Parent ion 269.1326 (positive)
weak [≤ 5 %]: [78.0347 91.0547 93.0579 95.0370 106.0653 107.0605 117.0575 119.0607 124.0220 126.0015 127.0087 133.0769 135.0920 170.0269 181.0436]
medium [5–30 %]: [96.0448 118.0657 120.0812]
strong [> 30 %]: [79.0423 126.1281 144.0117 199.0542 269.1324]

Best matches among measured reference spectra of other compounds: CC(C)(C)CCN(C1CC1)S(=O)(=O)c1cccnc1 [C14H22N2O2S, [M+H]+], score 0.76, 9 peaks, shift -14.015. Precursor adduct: [M+H]+. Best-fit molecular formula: C13H20N2O2S. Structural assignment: CC(C)C(C)N(C1CC1)S(=O)(=O)c1cccnc1. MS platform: Bruker timsTOF Pro 2. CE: 20/40/60 eV combined.
